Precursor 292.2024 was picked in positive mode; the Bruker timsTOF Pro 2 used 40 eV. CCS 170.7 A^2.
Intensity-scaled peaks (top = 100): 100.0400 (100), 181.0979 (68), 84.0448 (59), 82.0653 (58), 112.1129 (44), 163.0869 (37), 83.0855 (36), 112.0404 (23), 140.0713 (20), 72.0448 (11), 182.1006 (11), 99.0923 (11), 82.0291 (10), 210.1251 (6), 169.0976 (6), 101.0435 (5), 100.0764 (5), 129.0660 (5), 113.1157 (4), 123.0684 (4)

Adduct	[M+H]+
Neutral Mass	291.1947
Precursor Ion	C16H26N3O2+
Fragments	181.0979 C9H13N2O2+, 163.0869 C9H11N2O+, 112.1129 C7H14N+, 112.0404 C5H6NO2+, 100.0400 C4H6NO2+, 84.0448 C4H6NO+, 83.0855 C6H11+, 82.0653 C5H8N+
Formula	C16H25N3O2
Rdbe	6
Groups	amide, lactam, nitrile
Smiles	C1CCC(N2CC(C(=O)NC(CC)CC#N)CC2=O)CC1
Name	N-(1-cyanobutan-2-yl)-1-cyclohexyl-5-oxopyrrolidine-3-carboxamide
